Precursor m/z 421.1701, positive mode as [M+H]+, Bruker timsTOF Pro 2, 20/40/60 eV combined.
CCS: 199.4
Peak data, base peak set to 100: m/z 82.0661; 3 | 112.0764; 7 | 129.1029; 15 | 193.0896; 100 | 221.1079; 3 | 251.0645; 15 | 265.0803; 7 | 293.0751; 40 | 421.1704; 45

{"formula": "C23H24N4O2S", "smiles": "NC(=O)C1CCN(C(=O)CSc2nc(-c3ccccc3)c(-c3ccccc3)[nH]2)CC1", "name": "1-{2-[(4,5-diphenyl-1H-imidazol-2-yl)sulfanyl]acetyl}piperidine-4-carboxamide"}
